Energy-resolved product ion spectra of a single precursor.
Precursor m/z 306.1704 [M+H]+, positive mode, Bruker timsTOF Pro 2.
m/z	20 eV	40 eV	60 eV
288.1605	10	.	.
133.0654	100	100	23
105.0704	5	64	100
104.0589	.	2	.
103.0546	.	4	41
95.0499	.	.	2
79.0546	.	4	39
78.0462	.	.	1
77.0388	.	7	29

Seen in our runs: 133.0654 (C9H9O+) tops the low-energy scan, 105.0704 (C8H9+) tops the high-energy scan.
Formula: C17H23NO4
Smiles: Cc1ccc(C)c(C(=O)NCC(C(=O)O)C2CCOCC2)c1
